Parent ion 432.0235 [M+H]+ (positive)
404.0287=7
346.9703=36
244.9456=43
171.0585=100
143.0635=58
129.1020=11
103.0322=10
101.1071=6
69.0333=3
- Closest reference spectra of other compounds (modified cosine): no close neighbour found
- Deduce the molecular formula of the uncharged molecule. C15H18IN3O2S
- Precursor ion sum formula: C15H19IN3O2S+
- Which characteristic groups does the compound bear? amide, lactam, benzene ring, piperazine
- What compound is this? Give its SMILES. CCC1C(=O)NCCN1C(=S)NC(=O)c1ccc(C)c(I)c1
- Title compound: N-(2-ethyl-3-oxopiperazine-1-carbonothioyl)-3-iodo-4-methylbenzamide
- Which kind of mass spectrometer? Orbitrap ID-X
- Which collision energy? NCE 20
